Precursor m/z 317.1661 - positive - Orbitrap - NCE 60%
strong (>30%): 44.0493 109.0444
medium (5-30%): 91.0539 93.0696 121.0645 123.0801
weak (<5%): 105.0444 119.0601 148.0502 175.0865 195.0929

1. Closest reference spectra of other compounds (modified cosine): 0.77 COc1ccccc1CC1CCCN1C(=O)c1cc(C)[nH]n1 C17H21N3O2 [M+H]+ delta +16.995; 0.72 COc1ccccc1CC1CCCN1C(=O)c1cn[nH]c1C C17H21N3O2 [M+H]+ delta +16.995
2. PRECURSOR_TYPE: [M+H]+
3. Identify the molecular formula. C18H21FN2O2
4. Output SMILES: Cc1cc(C)cc(OCCNC(=O)NCc2ccc(F)cc2)c1
